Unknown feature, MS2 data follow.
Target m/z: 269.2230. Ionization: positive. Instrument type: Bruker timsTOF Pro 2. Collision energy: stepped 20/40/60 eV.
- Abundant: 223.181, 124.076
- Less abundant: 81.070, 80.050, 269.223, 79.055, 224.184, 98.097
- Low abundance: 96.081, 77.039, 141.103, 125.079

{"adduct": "[M+H]+", "formula": "C15H28N2O2", "groups": "urea; piperidine; pyrrolidine", "smiles": "C(=O)(NCCC(OCC)C(C)C)N1CC2CCC1C2"}
